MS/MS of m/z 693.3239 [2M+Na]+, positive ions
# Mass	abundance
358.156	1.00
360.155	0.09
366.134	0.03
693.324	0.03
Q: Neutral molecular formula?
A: C17H25N3O2S
Q: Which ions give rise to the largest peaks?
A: 358.156 C17H25N3NaO2S+
Q: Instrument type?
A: Bruker timsTOF Pro 2
Q: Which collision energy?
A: 20/40/60 eV combined
Q: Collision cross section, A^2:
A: 272.6
